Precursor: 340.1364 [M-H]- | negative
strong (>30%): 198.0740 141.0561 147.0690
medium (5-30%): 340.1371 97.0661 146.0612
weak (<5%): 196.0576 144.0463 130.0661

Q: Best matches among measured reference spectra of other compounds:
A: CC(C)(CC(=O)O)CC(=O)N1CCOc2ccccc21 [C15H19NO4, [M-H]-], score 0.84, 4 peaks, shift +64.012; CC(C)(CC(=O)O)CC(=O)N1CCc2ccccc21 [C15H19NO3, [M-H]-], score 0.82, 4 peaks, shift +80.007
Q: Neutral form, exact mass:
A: 341.1439
Q: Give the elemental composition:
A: C17H21F2NO4
Q: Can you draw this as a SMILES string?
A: OC(=O)CC(C)(C)CC(=O)N1CCCc2cc(OC(F)F)ccc21
Q: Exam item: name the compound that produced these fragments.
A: 5-[6-(difluoromethoxy)-1,2,3,4-tetrahydroquinolin-1-yl]-3,3-dimethyl-5-oxopentanoic acid
Q: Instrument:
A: Bruker timsTOF Pro 2
Q: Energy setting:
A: stepped 20/40/60 eV
Q: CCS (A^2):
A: 181.8
